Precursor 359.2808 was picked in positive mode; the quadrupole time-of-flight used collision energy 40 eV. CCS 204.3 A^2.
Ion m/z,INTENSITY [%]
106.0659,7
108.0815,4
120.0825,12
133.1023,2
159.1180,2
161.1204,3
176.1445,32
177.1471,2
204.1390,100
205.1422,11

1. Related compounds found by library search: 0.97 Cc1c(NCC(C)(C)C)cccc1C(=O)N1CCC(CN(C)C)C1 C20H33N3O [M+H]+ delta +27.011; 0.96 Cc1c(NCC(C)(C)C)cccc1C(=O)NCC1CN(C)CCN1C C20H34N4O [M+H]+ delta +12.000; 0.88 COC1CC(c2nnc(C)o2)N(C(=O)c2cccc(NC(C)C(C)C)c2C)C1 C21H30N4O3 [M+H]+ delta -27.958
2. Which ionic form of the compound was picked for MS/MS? [M+H]+
3. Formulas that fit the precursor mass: C21H34N4O (+0.7 ppm), C21H42S2 (+2.0 ppm), C16H34F4N4 (+4.4 ppm), C20H38O5 (+4.5 ppm), C14H31FN10 (+5.0 ppm); 11 CHNOPSFCl formulas within 10 ppm
4. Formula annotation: C21H34N4O
5. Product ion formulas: 204.1390 C13H18NO+; 176.1445 C12H18N+; 120.0825 C8H10N+; 108.0815 C7H10N+; 106.0659 C7H8N+
6. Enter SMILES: Cc1c(NCC(C)(C)C)cccc1C(=O)N1CCN(C2CCNC2)CC1
